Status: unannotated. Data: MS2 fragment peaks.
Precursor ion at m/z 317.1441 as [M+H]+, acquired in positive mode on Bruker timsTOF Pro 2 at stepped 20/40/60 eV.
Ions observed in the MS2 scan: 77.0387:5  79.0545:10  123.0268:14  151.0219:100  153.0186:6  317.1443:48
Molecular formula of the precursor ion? C16H21N4OS+. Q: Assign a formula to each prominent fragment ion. 151.0219 C8H7OS+; 123.0268 C7H7S+; 79.0545 C6H7+; 77.0387 C6H5+. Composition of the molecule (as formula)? C16H20N4OS. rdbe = 9. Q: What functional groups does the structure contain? amide; aniline nitrogen; thioether; benzene ring; piperazine; imidazole. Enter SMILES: CSc1ccc(C(=O)N2CCN(c3nccn3C)CC2)cc1. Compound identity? 1-(1-methyl-1H-imidazol-2-yl)-4-[4-(methylsulfanyl)benzoyl]piperazine.
